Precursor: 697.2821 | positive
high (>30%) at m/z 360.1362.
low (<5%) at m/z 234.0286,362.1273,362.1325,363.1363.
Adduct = [2M+Na]+
Formula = C16H23N3O3S
Precursor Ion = C32H46N6NaO6S2+
Instrument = Bruker timsTOF Pro 2
Collision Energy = 40 eV
Ccs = 248.7
